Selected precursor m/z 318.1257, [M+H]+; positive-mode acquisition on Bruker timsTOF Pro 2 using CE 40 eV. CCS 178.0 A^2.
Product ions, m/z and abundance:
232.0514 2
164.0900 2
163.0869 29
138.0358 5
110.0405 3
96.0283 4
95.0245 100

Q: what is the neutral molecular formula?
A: C16H16FN3O3
Q: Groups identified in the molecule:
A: carboxylic acid; amide; benzene ring; pyrazole; aryl fluoride
Q: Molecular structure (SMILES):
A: O=C(O)c1ccc(F)c(NC(=O)c2ccn(C3CCCC3)n2)c1
Q: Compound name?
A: 3-(1-cyclopentyl-1H-pyrazole-3-amido)-4-fluorobenzoic acid
